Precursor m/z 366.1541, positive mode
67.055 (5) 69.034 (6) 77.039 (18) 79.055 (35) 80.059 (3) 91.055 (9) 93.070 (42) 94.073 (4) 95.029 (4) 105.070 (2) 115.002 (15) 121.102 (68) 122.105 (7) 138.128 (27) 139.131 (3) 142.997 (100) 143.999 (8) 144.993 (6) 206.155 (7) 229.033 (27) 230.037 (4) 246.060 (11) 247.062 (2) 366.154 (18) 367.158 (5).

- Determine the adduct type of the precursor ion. [M+H]+
- If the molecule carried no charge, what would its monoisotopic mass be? 365.1461
- Formulas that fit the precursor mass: C19H24FNO3S (+2.0 ppm), C17H21F2N5S (-4.8 ppm), C16H22F3NO5 (+5.0 ppm), C10H21FN9O3P (-5.7 ppm), C9H19F4N7O4 (+9.2 ppm); 71 CHNOPSFCl formulas within 10 ppm
- What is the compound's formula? C19H24FNO3S
- Write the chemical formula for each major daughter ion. 142.997 C6H4FOS+; 121.102 C9H13+; 93.070 C7H9+
- Groups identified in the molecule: amide; sulfone; benzene ring; aryl fluoride
- Name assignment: 1-{1-cyclopropyl-2-azaspiro[3.3]heptan-2-yl}-3-(4-fluorobenzenesulfonyl)butan-1-one
- Molecular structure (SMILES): CC(CC(=O)N1CC2(CCC2)C1C1CC1)S(=O)(=O)c1ccc(F)cc1
- Instrument: Bruker timsTOF Pro 2
- Collision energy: 20/40/60 eV combined
- CCS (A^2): 183.7
